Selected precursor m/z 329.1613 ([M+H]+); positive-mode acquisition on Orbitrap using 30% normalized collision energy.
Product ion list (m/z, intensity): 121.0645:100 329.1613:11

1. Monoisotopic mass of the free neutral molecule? 328.1535
2. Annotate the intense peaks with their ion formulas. 121.0645 C8H9O+
3. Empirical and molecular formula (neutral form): C17H20N4O3
4. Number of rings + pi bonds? 10
5. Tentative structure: COc1cccc(CNC(=O)c2cc(N3CCOCC3)ncn2)c1
